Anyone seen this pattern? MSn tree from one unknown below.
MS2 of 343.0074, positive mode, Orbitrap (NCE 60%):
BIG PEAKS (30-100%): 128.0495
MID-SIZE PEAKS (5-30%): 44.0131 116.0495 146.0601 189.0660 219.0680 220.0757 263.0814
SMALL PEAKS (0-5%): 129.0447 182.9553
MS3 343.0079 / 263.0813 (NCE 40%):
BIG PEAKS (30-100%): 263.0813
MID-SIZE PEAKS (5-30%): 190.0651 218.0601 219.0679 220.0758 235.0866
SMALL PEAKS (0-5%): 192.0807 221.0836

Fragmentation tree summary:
C16H12BrN2O2+, minus BrH gives C16H11N2O2+
1. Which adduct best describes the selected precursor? [M+H]+
2. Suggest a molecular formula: C16H11BrN2O2
3. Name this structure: 2-(4-bromophenoxy)quinoline-4-carboxamide
4. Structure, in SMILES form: NC(=O)c1cc(Oc2ccc(Br)cc2)nc2ccccc12
